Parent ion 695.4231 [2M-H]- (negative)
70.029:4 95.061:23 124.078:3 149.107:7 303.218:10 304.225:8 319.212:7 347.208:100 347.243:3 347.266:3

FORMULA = C18H28N4O3
SMILES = Cc1cc(C)n(C2CCCN(C3CCCCN(CC(=O)O)C3=O)C2)n1
INSTRUMENT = Bruker timsTOF Pro 2
COLLISION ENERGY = 60 eV
CCS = 268.7
